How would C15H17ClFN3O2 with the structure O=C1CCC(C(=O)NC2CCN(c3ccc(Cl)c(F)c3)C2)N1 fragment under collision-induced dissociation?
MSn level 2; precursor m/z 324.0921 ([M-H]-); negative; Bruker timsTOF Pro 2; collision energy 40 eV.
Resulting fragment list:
82.030[80] [C4H4NO-],
96.045[2] [C5H6NO-],
98.025[39] [C4H4NO2-],
108.047[4],
109.041[43] [C5H5N2O-],
122.041[3] [C7H5FN-],
126.056[66] [C6H8NO2-],
127.052[34] [C5H7N2O2-],
144.002[50] [C6H4ClFN-],
158.017[37],
158.022[13],
167.081[100] [C8H11N2O2-],
213.056[4],
213.061[4] [C10H11ClFN2-],
213.065[4],
241.051[3],
241.055[3] [C11H11ClFN2O-],
268.063[5],
324.088[3] [C15H16ClFN3O2-]
CCS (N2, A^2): 179.6
